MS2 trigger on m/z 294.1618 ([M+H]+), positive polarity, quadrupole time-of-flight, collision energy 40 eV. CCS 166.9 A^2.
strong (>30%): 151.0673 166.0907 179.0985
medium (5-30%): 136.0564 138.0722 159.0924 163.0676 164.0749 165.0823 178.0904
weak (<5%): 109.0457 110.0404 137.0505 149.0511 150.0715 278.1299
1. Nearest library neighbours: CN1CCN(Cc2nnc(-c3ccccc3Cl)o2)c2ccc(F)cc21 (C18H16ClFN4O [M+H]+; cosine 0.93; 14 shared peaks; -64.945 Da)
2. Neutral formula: C15H20FN3O2
3. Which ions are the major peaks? 179.0985 C10H12FN2+, 166.0907 C9H11FN2+, 151.0673 C8H8FN2+
4. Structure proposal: CN1CCN(CC(=O)N2CCOCC2)c2cc(F)ccc21
